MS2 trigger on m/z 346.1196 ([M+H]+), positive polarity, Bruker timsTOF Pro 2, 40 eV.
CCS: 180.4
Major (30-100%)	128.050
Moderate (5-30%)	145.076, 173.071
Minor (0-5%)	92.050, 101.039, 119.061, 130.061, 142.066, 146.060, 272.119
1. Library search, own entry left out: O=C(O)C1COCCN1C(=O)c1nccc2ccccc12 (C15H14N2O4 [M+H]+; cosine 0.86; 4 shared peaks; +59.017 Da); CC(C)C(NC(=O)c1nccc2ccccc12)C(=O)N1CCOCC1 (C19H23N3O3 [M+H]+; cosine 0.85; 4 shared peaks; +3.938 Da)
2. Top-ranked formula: C20H15N3O3
3. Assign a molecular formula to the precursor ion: C20H16N3O3+
4. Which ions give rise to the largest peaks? 173.071 C10H9N2O+; 145.076 C9H9N2+; 128.050 C9H6N+; 119.061 C7H7N2+
5. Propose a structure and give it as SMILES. Cc1ccc2nc(COC(=O)c3ccc4ccccc4n3)cc(=O)n2c1
6. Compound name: {7-methyl-4-oxo-4H-pyrido[1,2-a]pyrimidin-2-yl}methyl quinoline-2-carboxylate
